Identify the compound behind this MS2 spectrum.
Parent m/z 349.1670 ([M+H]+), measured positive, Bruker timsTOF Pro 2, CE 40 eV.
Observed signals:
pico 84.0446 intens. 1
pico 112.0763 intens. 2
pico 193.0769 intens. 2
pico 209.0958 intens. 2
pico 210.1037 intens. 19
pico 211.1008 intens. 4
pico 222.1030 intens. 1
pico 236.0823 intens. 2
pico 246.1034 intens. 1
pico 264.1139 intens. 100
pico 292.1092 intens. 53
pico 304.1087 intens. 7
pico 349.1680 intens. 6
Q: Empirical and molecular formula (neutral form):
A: C20H20N4O2
Q: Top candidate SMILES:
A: CCN1CC(C(=O)Nc2cccc(-c3nc4ccccc4[nH]3)c2)CC1=O
